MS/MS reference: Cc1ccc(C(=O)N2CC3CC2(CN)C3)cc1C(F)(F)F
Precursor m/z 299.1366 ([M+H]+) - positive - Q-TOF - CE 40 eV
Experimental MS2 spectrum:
96.0818[5] 109.0456[4] 159.0428[28] 173.0584[7] 185.0587[7] 186.0544[6] 187.0374[100] 212.0697[5] 240.0641[4] 282.1108[11]
